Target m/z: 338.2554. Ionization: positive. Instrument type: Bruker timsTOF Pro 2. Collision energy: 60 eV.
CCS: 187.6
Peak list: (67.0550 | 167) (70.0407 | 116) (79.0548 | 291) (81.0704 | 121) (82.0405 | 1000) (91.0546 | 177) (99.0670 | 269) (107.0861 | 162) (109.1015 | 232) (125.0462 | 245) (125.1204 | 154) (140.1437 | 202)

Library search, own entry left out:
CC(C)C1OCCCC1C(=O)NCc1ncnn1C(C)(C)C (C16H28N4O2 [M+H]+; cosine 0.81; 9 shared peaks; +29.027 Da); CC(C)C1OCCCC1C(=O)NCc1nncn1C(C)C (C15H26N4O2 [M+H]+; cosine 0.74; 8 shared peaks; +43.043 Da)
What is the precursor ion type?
[M+H]+
Candidate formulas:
C17H31N5O2 (+1.0 ppm), C15H30F3N5 (+8.3 ppm), C17H36FNO2S (+9.0 ppm); 10 CHNOPSFCl formulas within 10 ppm
Deduce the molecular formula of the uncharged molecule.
C17H31N5O2
For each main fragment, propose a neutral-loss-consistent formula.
140.1437 C9H18N+, 125.0462 C4H5N4O+, 109.1015 C8H13+, 107.0861 C8H11+, 99.0670 C3H7N4+, 82.0405 C3H4N3+, 79.0548 C6H7+, 67.0550 C5H7+
Please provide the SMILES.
C(NC(=O)N(C)CC1(O)CCCCCC1)c1ncnn1C(C)(C)C
